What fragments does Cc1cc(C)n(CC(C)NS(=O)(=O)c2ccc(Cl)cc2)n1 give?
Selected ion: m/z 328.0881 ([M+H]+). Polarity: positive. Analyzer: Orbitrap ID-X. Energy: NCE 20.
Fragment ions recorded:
> 30 %: 328.0879
5–30 %: 97.0757,174.9615,232.0193
≤ 5 %: 137.1071,151.1100
